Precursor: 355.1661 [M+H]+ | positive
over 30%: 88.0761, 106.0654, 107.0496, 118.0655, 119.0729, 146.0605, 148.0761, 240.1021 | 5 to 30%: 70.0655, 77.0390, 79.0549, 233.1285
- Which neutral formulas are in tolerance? C18H27O5P (-2.2 ppm), C20H22N2O4 (+2.4 ppm), C10H23FN8O3S (-2.7 ppm), C18H19FN6O (-4.6 ppm), C12H24ClF5N4 (-6.0 ppm); 63 CHNOPSFCl formulas within 10 ppm
- Based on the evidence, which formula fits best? C20H22N2O4
- What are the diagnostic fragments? 77.0390 = phenyl
- Key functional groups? amide; benzene ring; morpholine
- Proposed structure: O=C(COc1ccccc1)Nc1ccc(CC(=O)N2CCOCC2)cc1
- Instrument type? Bruker timsTOF Pro 2
- Collision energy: 40 eV
- Collision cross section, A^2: 197.8
